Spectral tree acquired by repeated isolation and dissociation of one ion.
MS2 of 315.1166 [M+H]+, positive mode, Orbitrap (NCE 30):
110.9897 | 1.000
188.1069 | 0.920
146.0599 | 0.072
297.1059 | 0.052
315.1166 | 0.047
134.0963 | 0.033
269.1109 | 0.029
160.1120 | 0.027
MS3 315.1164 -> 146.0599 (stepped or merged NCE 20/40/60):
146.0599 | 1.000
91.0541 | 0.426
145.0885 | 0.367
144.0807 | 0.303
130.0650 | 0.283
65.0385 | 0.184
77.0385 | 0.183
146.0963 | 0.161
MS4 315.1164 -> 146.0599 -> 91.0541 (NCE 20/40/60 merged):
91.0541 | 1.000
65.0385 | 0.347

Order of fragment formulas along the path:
C17H19N2O2S+ -(C8H11NOS)-> C9H8NO+ -(C2HNO)-> C7H7+
Question: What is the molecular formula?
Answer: C17H18N2O2S
Question: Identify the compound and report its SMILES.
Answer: Cc1cc(C)cc(N2CCC(NC(=O)c3cccs3)C2=O)c1
